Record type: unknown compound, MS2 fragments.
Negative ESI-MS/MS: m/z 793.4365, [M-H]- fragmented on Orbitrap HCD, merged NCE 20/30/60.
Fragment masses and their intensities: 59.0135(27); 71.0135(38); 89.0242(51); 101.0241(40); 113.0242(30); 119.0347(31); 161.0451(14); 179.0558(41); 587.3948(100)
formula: C42H66O14
rdbe: 10
groups: carboxylic acid, ester, alcohol, glycoside
name: Quinovic acid 3-O-(6-deoxy-beta-D-glucopyranoside) 28-O-beta-D-glucopyranosyl ester
smiles: CC1CCC2(C(=O)OC3OC(CO)C(O)C(O)C3O)CCC3(C(=O)O)C(=CCC4C5(C)CCC(OC6OC(C)C(O)C(O)C6O)C(C)(C)C5CCC43C)C2C1C
